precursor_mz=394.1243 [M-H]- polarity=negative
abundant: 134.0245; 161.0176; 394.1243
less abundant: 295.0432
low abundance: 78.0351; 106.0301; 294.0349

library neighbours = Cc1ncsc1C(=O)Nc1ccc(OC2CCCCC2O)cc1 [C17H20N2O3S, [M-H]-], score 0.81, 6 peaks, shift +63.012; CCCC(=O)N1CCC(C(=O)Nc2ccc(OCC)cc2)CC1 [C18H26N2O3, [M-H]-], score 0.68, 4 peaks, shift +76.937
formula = C21H21N3O3S
fragments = 294.0349 C15H8N3O2S-; 161.0176 C8H5N2S-; 134.0245 C7H4NO2-; 106.0301 C6H4NO-
smiles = O=C(Nc1ccc(OC2CCCCC2O)cc1)c1cnc(-c2ccncc2)s1
name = N-{4-[(2-hydroxycyclohexyl)oxy]phenyl}-2-(pyridin-4-yl)-1,3-thiazole-5-carboxamide
instrument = Bruker timsTOF Pro 2
collision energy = stepped 20/40/60 eV
ccs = 207.8
